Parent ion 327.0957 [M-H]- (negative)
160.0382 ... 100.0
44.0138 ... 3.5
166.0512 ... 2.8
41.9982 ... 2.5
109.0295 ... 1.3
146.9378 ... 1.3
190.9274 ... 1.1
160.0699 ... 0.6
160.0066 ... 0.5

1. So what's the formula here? C15H15F3N2O3
2. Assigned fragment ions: 160.0382 C7H5F3N-, 44.0138 CH2NO-
3. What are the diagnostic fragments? 41.9982 = cyanate
4. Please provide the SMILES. OC(CCNC(=O)Nc1ccc(C(F)(F)F)cc1)c1ccco1
5. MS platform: Orbitrap ID-X
6. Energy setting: 20% (normalized)
